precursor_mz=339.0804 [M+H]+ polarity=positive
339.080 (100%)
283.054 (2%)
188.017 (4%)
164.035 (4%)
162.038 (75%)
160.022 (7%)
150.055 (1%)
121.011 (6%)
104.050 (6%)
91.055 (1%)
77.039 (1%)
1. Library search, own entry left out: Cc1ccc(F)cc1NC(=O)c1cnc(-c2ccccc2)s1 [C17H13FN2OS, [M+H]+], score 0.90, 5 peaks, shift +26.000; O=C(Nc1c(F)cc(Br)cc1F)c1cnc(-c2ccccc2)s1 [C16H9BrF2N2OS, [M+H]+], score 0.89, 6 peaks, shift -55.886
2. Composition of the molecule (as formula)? C18H14N2O3S
3. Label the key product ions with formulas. 162.038 C9H8NS+; 160.022 C9H6NS+; 104.050 C7H6N+
4. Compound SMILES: c1cc2c(cc1NC(=O)c1cnc(-c3ccccc3)s1)OCCO2
5. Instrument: Bruker timsTOF Pro 2
6. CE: 20/40/60 eV combined
7. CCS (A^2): 179.5
